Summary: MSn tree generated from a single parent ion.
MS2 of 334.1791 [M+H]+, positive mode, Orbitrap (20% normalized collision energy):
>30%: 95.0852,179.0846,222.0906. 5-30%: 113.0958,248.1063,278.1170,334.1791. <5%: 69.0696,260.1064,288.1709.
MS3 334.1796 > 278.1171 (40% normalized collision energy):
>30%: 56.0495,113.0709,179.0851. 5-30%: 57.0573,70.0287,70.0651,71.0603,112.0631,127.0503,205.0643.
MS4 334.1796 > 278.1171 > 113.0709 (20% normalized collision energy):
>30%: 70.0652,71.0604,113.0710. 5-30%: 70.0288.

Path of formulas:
C14H28N3O4S+ -(C4H8)-> C10H20N3O4S+ -(C5H11NO3S)-> C5H9N2O+
formula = C14H27N3O4S
smiles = CCS(=O)(=O)N1CCN(C(=O)NC2CCOC(C)(C)C2)CC1
